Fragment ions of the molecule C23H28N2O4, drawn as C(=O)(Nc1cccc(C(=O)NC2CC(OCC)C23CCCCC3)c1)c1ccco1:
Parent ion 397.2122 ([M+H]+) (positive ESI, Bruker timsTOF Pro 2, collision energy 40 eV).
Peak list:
79.0555:25 93.0709:34 95.0138:25 121.1023:36 130.0660:60 158.0611:81 186.0559:146 214.0505:999
Collision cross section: 204.1
